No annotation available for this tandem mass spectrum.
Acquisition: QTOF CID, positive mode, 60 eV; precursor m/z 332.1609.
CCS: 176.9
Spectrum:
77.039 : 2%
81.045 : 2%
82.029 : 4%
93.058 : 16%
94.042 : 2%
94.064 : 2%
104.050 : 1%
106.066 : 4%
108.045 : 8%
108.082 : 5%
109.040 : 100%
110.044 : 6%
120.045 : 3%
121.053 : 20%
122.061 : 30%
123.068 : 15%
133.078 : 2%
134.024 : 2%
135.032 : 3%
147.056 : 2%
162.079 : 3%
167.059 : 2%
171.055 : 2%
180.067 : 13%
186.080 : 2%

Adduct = [M+H]+
Formula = C17H21N3O4
Groups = carboxylic acid, amide, benzene ring, pyrazole
Smiles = c1(N(C)C(=O)c2cn(C(C)C)nc2C)ccc(OCC(=O)O)cc1
